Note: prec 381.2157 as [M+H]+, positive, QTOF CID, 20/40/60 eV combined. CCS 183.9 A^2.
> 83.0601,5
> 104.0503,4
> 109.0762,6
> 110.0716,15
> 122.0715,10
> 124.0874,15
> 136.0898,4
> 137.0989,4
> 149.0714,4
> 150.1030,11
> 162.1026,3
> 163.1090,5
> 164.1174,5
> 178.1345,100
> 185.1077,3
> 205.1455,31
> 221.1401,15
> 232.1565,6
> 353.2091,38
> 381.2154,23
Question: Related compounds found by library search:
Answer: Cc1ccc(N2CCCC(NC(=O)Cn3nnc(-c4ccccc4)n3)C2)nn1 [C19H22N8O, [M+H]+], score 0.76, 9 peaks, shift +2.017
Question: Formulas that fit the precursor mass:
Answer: C19H24N8O (+2.9 ppm), C15H29FN4O6 (+3.4 ppm), C15H29F5N2O3 (-3.7 ppm), C16H34ClN4O2P (-6.2 ppm), C18H31F3N2OS (-6.6 ppm); 51 CHNOPSFCl formulas within 10 ppm
Question: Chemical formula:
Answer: C19H24N8O
Question: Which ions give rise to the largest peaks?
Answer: 221.1401 C11H17N4O+; 205.1455 C11H17N4+; 178.1345 C10H16N3+; 124.0874 C6H10N3+; 110.0716 C5H8N3+
Question: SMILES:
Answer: Cc1cc(N2CCCC(NC(=O)Cn3nnc(-c4ccccc4)n3)C2)n(C)n1
Question: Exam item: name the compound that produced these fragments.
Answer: N-[1-(1,3-dimethyl-1H-pyrazol-5-yl)piperidin-3-yl]-2-(5-phenyl-2H-1,2,3,4-tetrazol-2-yl)acetamide
